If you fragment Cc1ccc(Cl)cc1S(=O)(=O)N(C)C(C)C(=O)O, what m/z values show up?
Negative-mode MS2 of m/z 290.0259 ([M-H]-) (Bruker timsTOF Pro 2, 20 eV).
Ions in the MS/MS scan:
strong (>30%): 188.978 218.005
medium (5-30%): 125.016 290.027
Ion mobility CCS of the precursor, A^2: 160.9
